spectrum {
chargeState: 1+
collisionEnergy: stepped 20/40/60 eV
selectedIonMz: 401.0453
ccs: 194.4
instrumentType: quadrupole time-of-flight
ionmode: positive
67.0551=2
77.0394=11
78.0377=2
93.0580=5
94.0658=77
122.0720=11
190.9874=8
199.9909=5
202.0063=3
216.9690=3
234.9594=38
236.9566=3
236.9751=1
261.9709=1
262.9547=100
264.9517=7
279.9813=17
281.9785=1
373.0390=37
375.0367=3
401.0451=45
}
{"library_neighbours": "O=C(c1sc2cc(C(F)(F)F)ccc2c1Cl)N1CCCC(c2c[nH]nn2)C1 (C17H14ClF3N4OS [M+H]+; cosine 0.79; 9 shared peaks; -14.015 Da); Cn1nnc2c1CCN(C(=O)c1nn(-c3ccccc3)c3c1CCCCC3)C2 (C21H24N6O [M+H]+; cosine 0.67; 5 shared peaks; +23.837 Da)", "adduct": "[M+H]+", "candidate_formulas": "C16H12ClF3N4OS (+1.9 ppm), C18H13ClN4O3S (-4.2 ppm), C12H9FN6O9 (-8.7 ppm), C11H17N2O10PS (+9.7 ppm); 265 CHNOPSFCl formulas within 10 ppm", "formula": "C16H12ClF3N4OS", "fragments": "279.9813 C10H6ClF3NOS+; 262.9547 C10H3ClF3OS+; 234.9594 C9H3ClF3S+", "smiles": "C1Cc2[nH]nnc2CC1NC(=O)c1sc2cc(C(F)(F)F)ccc2c1Cl"}
